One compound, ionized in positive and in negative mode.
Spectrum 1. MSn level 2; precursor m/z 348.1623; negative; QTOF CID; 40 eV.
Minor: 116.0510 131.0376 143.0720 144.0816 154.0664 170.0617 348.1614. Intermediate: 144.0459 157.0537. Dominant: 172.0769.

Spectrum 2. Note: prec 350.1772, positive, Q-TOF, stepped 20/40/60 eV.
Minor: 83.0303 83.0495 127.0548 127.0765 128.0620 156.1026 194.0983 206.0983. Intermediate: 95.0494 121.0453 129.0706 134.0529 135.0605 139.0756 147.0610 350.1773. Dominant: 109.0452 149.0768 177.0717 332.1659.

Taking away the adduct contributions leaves 349.1696 from 348.1623 as [M-H]-, 349.1699 from 350.1772 as [M+H]+.
1. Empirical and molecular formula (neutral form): C19H24FNO4
2. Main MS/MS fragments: from the [M+H]+ precursor, 332.1659 C19H23FNO3+, 177.0717 C11H10FO+, 149.0768 C10H10F+, 134.0529 C9H7F+, 109.0452 C7H6F+
3. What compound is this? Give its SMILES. O=C(O)C(CNC(=O)C1(Cc2ccccc2F)CC1)C1CCOCC1
4. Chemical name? 3-({1-[(2-fluorophenyl)methyl]cyclopropyl}formamido)-2-(oxan-4-yl)propanoic acid
